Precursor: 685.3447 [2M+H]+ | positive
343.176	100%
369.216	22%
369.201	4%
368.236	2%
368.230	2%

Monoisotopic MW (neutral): 342.1692
Molecular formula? C18H22N4O3
MS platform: Bruker timsTOF Pro 2
Collision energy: 20 eV
Collision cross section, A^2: 267.6
